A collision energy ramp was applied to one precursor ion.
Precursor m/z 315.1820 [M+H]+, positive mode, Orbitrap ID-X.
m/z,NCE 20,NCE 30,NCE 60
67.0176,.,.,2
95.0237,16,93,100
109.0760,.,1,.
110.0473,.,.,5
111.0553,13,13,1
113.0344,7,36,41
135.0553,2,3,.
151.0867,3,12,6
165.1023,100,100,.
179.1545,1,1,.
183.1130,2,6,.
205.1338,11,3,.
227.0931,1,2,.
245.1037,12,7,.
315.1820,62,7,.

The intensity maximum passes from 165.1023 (C9H13N2O+) at low energy to 95.0237 (C4H3N2O+) at high energy.
- Assigned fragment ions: 245.1037 C12H13N4O2+, 205.1338 C12H17N2O+, 165.1023 C9H13N2O+, 151.0867 C8H11N2O+, 95.0237 C4H3N2O+
- Molecular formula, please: C17H22N4O2
- 2D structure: CCC(CC)n1nccc1C(=O)N1CC(C)Oc2ncccc21
